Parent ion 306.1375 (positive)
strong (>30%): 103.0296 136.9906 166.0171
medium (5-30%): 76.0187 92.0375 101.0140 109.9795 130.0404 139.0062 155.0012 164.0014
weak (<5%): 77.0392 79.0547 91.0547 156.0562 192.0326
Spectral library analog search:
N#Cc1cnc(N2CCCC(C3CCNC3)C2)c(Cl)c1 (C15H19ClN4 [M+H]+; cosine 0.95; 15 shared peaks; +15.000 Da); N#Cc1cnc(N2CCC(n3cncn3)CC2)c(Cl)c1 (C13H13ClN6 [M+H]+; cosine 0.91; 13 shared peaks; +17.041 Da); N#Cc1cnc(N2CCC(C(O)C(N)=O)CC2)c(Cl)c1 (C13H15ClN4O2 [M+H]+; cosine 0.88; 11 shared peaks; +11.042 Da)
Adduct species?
[M+H]+
Molecular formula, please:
C16H20ClN3O
Which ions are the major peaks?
166.0171 C7H5ClN3+; 136.9906 C6H2ClN2+; 103.0296 C6H3N2+
To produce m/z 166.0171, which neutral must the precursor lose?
C9H16O
Putative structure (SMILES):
c1(Cl)cc(C#N)cnc1N1CCC(C2CCCOC2)CC1
Instrument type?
Bruker timsTOF Pro 2
CE:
60 eV
Collision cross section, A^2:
176.2
